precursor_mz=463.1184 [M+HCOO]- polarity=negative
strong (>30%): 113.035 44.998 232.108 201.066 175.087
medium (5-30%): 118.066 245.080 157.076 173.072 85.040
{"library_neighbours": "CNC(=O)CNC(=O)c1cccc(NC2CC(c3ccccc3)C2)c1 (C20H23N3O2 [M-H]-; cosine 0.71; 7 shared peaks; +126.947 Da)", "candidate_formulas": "C16H18F4N6OS (+0.7 ppm), C20H20ClFN4O3 (-1.4 ppm), C13H16F6N6O3 (+3.3 ppm), C17H20F2N2O8 (+3.4 ppm); 107 CHNOPSFCl formulas within 5 ppm", "formula": "C20H20ClFN4O3", "smiles": "CNC(=O)CNC(=O)c1cccc(NC2CCN(c3ccc(Cl)c(F)c3)C2=O)c1", "instrument": "Orbitrap ID-X", "collision_energy": "60% (normalized)"}
